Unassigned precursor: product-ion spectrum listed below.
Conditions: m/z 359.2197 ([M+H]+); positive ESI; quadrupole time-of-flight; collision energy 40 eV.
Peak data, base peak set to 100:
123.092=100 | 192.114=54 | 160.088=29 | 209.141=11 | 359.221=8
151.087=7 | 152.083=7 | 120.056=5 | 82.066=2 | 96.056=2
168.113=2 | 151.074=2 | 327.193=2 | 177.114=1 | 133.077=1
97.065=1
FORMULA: C18H26N6O2
SMILES: C1C(OC)CN(c2ccncn2)C1CNC(=O)Cc1c(C)nn(C)c1C
